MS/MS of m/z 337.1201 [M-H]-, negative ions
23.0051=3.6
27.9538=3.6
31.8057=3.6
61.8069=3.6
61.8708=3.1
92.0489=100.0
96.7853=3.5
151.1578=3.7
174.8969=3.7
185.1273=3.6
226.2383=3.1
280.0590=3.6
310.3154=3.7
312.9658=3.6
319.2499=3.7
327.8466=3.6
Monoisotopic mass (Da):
338.1267
Formulas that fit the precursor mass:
C13H23ClF4O3 (+0.6 ppm), C19H18N2O4 (+2.1 ppm), C15H22F3O3P (+4.5 ppm), C13H19N6O3P (+5.2 ppm), C9H17ClF2N10 (-6.1 ppm); 69 CHNOPSFCl formulas within 10 ppm
MolecularFormula:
C19H18N2O4
Composition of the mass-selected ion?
C19H17N2O4-
Please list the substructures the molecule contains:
amide; benzene ring; pyrrolidine
Structure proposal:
O=C(Nc1ccccc1)C1CCCN1C(=O)c1cccc2c1OCO2
Identity:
1-(1,3-dioxaindane-4-carbonyl)-N-phenylpyrrolidine-2-carboxamide
Instrument:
Bruker timsTOF Pro 2
Which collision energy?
60 eV
Collision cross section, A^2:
184.9
